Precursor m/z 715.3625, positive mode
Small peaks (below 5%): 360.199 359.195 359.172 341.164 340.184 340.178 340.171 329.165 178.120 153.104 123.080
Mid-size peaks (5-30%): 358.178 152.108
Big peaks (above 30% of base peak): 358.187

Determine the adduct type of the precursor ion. [2M+H]+. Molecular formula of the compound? C16H22F3N5O. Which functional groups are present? amide; secondary amine; piperidine; pyrimidine; trifluoromethyl. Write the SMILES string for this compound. O=C(NCCNc1nccc(C(F)(F)F)n1)C1CC1C1CCNCC1. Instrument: Bruker timsTOF Pro 2. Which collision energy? 40 eV. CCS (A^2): 244.4.
